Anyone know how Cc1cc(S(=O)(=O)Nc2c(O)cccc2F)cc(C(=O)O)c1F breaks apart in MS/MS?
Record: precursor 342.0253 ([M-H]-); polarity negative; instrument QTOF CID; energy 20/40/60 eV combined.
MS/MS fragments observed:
DOMINANT, >30%: 109.047	173.008 [C7H6FO2S-] | INTERMEDIATE, 5-30%: 216.998 [C8H6FO4S-] | MINOR, <5%: 89.040 [C7H5-]	298.035 [C13H10F2NO3S-]	342.026 [C14H10F2NO5S-]
CCS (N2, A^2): 158.8
